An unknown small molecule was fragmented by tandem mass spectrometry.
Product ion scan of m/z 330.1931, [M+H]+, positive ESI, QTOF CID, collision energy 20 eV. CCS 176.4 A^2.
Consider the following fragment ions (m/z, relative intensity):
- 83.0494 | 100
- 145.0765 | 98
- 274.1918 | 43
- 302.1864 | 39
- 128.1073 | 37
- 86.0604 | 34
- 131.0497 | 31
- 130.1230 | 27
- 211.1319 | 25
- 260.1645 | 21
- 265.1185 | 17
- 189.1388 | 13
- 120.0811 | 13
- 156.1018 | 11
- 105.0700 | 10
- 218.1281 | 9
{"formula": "C17H23N5O2", "smiles": "CCN(CC1CCOC1)C(=O)C(Cc1ccccc1)n1cnnn1"}
